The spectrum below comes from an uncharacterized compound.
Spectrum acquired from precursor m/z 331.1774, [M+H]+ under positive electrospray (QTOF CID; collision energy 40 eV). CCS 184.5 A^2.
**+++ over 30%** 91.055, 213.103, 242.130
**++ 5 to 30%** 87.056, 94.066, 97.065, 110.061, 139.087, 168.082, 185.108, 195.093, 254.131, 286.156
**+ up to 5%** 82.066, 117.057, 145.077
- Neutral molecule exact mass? 330.1692
- Can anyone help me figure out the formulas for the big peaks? 254.131 C15H16N3O+, 242.130 C14H16N3O+, 213.103 C13H13N2O+, 195.093 C13H11N2+, 139.087 C7H11N2O+, 110.061 C6H8NO+, 91.055 C7H7+, 87.056 C3H7N2O+
- Note: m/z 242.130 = C14H16N3O+
- Which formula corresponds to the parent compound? C17H22N4O3
- Proposed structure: COC1(c2nc(Cc3ccccc3)no2)CCN(CC(N)=O)CC1
